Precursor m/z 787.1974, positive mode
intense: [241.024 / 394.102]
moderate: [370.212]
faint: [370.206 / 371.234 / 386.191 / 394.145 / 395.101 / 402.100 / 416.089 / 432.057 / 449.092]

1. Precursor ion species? [2M+H]+
2. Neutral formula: C18H14F3N3O4
3. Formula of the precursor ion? C36H29F6N6O8+
4. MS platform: Bruker timsTOF Pro 2
5. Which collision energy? stepped 20/40/60 eV
6. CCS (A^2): 278.8
